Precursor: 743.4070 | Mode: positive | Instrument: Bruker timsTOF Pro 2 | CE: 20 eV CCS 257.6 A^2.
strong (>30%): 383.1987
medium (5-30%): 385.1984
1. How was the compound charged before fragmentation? [2M+Na]+
2. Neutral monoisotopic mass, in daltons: 360.2083
3. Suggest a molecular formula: C17H32N2O4S
